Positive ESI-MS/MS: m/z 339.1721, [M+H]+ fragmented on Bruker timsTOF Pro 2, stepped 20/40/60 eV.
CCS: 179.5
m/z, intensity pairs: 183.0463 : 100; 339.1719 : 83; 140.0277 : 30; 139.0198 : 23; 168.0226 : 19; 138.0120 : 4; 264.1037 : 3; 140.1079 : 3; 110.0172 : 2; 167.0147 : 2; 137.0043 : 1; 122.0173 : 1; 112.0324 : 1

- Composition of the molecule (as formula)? C17H23FN2O4
- Please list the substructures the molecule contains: amide; methoxy; tertiary amine; benzene ring; piperidine; morpholine; aryl fluoride
- Structure, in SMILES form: COc1ccc(F)c(C(=O)N2CCC3OCCN(C)C3C2)c1OC
- What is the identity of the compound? 6-(6-fluoro-2,3-dimethoxybenzoyl)-4-methyl-octahydro-2H-pyrido[4,3-b][1,4]oxazine
